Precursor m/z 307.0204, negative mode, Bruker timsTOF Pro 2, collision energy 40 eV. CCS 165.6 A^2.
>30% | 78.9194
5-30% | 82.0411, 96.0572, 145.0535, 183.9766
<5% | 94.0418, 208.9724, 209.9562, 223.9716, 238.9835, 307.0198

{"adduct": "[M-H]-", "neutral_mass": "308.0273", "diagnostic_ions": "78.9194 = bromide", "formula": "C12H13BrN4O", "groups": "amide; benzene ring; aryl bromide", "name": "N-(4-bromo-3-methylphenyl)-2-(4-methyl-1H-1,2,3-triazol-1-yl)acetamide", "smiles": "c1c(C)nnn1CC(=O)Nc1ccc(Br)c(C)c1"}
